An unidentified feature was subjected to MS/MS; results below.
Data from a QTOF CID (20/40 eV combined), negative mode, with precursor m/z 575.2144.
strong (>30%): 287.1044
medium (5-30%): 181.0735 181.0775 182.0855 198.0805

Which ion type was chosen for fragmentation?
[2M-H]-
Computed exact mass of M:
288.1110
Best-matching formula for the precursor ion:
C30H31N4O8-
Top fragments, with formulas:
287.1044 C15H15N2O4-, 182.0855 C12H10N2-, 181.0775 C12H9N2-
Which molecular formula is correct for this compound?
C15H16N2O4
Rings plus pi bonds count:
9
What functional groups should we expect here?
carboxylic acid, methoxy, benzene ring, pyrazole
What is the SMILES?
COc1ccccc1-n1nccc1C1OCCC1C(=O)O
